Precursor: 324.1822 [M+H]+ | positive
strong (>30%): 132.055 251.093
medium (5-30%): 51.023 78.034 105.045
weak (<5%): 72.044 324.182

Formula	C18H21N5O
Fragments	251.093 C14H11N4O+, 132.055 C7H6N3+
Neutral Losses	C4H11N (diethylamine) to 251.093
Groups	amide, aniline nitrogen, benzene ring, pyrazole, pyrimidine
Name	N,N-diethyl-4-[({pyrazolo[1,5-a]pyrimidin-6-yl}methyl)amino]benzamide
Smiles	C(Nc1ccc(C(=O)N(CC)CC)cc1)c1cnc2ccnn2c1
Instrument	Orbitrap ID-X, MSn scans merged into one pseudo-MS2
Collision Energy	NCE 15/20/40/60 merged
